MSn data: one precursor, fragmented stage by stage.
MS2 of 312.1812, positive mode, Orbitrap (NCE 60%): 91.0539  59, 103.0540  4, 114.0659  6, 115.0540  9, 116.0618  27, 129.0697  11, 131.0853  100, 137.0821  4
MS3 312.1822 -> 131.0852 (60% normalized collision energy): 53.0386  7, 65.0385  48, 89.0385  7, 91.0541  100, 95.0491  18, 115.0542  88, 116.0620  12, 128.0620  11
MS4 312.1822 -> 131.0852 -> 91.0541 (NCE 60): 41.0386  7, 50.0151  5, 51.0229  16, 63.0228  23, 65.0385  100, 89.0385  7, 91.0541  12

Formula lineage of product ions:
C17H22N5O+ -(C7H11N5O)-> C10H11+ -(C3H4)-> C7H7+
- Which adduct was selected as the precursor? [M+H-H2O]+
- Which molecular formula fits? C17H23N5O2
- Inferred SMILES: c1(CNC(=O)N2CCn3nc(C)nc3C2)ccc(C(C)(C)O)cc1
